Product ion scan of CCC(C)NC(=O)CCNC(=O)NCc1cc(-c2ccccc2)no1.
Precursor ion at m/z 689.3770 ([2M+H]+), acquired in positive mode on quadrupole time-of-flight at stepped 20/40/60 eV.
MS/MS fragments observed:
LARGE (above 30% of base peak) at m/z 145.1347 [C7H17N2O+] / 171.1138 [C8H15N2O2+] / 175.0876 [C10H11N2O+] / 345.1929 [C18H25N4O3+].
MEDIUM (5-30%) at m/z 115.0506 [C4H7N2O2+] / 135.0444 / 158.0615 [C10H8NO+] / 201.0665 [C11H9N2O2+] / 272.1048 [C14H14N3O3+].
